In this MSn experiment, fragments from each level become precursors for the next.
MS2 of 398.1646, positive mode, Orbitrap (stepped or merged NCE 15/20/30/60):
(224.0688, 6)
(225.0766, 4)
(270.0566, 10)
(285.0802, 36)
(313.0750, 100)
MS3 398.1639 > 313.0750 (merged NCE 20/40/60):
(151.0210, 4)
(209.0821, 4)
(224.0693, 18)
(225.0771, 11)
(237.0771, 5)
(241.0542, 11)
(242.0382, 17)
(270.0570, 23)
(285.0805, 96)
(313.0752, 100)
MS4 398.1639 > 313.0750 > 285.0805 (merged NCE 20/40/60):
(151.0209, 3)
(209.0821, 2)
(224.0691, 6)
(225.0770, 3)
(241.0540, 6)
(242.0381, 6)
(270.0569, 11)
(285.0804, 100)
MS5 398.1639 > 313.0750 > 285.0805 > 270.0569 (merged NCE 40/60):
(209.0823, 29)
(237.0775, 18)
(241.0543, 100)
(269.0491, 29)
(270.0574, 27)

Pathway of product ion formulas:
C20H24N5O2S+ -(C5H11N)-> C15H13N4O2S+ -(CO)-> C14H13N4OS+ -(CH3)-> C13H10N4OS+
{"adduct": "[M+H]+", "formula": "C20H23N5O2S", "smiles": "COc1ccccc1-n1ncc2c(C)nnc(SCC(=O)N3CCCCC3)c21"}
